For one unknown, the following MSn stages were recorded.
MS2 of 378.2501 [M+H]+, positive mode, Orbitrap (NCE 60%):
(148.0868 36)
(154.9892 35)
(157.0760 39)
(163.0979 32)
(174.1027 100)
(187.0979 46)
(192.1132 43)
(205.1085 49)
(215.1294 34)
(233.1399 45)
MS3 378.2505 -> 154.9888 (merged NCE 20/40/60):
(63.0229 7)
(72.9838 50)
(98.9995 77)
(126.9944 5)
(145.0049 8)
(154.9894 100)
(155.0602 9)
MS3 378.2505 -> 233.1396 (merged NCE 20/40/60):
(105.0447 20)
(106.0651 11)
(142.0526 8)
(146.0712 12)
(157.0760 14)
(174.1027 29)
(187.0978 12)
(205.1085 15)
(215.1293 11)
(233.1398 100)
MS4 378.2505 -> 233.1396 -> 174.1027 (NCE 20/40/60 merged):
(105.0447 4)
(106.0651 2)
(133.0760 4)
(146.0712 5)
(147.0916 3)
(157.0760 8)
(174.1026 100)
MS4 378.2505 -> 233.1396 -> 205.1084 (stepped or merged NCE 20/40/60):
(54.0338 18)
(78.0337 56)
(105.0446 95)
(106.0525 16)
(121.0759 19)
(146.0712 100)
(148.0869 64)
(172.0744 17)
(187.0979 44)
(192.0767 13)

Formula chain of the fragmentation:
C19H32N5O3+ -(C7H15NO2)-> C12H17N4O+ -(C2H5NO)-> C10H12N3+
C19H32N5O3+ -(C7H15NO2)-> C12H17N4O+ -(C2H4)-> C10H13N4O+
Molecular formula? C19H31N5O3
Structure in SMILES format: CNC(=O)c1nc(C)c(C)c(N2CCC(NCC3(OC)CCOCC3)C2)n1
